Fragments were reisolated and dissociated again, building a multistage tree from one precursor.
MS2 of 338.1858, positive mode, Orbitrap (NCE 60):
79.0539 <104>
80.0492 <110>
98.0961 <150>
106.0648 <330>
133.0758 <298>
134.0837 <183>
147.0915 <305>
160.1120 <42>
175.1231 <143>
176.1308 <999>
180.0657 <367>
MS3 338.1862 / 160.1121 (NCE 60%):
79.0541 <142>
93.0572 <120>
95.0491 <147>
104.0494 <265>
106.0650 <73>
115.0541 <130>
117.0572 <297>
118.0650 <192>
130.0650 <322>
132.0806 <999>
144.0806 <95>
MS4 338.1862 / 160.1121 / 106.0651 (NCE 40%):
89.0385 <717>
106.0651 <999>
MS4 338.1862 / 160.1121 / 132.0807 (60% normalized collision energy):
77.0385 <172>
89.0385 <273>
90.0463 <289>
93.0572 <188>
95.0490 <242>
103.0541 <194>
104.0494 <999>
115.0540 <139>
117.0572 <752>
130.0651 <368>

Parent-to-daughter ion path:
C20H24N3O2+, minus C9H10N2O2 gives C11H14N+, minus C4H6 gives C7H8N+
C20H24N3O2+, minus C9H10N2O2 gives C11H14N+, minus C2H4 gives C9H10N+
Question: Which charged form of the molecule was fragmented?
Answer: [M+H]+
Question: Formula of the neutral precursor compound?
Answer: C20H23N3O2
Question: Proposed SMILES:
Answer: c1cc(C2CCCCCN2C(=O)c2ccc(C3CC3)[nH]c2=O)ccn1
